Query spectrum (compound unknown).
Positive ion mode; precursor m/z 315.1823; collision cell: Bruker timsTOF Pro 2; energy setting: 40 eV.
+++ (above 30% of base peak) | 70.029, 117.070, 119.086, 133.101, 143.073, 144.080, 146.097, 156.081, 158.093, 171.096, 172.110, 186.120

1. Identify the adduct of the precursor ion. [M+H]+
2. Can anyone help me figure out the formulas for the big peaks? 146.097 C10H12N+; 143.073 C10H9N+; 133.101 C10H13+; 119.086 C9H11+; 70.029 C3H4NO+
3. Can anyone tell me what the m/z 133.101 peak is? C10H13+
4. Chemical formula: C17H22N4O2
5. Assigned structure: c1cc(C2CN(C(=O)c3cnnn3CC)CCO2)ccc1CC
